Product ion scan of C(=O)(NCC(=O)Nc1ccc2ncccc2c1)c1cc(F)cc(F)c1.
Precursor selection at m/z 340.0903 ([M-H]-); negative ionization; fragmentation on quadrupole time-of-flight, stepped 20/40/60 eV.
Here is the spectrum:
340.091:92(C18H12F2N3O2-) 196.022:96(C9H4F2NO2-) 152.032:27(C8H4F2N-) 143.062:100(C9H7N2-) 132.026:11 113.021:16(C6H3F2-) 93.015:9
Collision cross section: 180.5
